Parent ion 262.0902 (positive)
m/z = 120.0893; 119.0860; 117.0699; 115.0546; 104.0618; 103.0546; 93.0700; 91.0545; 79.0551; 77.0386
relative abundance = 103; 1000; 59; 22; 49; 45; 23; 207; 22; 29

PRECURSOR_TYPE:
[M+H]+
Formula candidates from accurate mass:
C11H16FNO3S (-2.2 ppm), C14H15NO2S (+2.2 ppm), C11H13F2NO4 (+6.4 ppm), C7H18ClFN3O2P (+7.7 ppm); 20 CHNOPSFCl formulas within 10 ppm
Neutral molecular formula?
C14H15NO2S
2D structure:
Cc1cc(C)cc(CS(=O)(=O)c2ccccn2)c1
Which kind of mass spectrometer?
Bruker timsTOF Pro 2
Collision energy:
40 eV
Collision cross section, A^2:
154.2
